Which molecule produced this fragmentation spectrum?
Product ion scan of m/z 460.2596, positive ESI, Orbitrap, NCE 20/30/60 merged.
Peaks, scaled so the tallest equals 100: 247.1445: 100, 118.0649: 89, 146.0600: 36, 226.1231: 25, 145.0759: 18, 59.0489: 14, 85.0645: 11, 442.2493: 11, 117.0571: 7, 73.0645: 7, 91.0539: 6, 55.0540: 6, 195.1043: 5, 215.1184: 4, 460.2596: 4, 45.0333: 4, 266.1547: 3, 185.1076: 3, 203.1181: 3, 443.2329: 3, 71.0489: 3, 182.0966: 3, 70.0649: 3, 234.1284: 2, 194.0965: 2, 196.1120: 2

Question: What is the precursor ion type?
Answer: [M+H]+
Question: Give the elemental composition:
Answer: C28H33N3O3
Question: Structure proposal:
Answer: COCc1ccc(-c2ccc(N(CC(N)C(C)OC)C(=O)C3CC3c3ccccn3)cc2)cc1
